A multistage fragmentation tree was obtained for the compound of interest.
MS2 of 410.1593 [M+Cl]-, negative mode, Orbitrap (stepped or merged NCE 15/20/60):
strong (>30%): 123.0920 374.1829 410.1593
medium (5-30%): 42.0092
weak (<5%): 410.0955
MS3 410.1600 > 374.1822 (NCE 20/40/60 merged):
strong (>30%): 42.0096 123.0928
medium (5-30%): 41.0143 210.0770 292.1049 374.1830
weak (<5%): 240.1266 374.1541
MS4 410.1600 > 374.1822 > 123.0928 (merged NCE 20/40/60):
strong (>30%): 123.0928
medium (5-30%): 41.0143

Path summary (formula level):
C18H25ClN5O4- -(ClH)-> C18H24N5O4-
Composition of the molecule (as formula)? C18H25N5O4. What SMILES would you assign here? COc1cc(C(=O)NCc2nnnn2C2CCCCC2)cc(OC)c1OC.
